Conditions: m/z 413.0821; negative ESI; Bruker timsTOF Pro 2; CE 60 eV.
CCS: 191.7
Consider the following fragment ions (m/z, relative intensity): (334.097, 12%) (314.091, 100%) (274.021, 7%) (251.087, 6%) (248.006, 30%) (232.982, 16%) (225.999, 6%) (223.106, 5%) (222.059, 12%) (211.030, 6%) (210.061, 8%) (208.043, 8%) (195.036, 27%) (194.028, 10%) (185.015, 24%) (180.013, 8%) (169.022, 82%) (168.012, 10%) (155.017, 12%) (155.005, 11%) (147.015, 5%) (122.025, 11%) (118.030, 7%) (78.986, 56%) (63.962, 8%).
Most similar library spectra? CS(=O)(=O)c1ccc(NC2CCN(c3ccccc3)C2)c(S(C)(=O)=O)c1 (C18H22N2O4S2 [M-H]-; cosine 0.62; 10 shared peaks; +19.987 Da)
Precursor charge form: [M-H]-
Formula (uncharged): C15H21F3N2O4S2
Determine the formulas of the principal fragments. 248.006 C8H10NO4S2-; 222.059 C11H12NO2S-; 168.012 C7H6NO2S-; 155.017 C7H7O2S-; 78.986 CH3O2S-
Substructures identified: sulfone, tertiary amine, aniline nitrogen, benzene ring, piperidine, trifluoromethyl
SMILES: CS(=O)(=O)c1ccc(NC2CCCN(CC(F)(F)F)C2)c(S(C)(=O)=O)c1
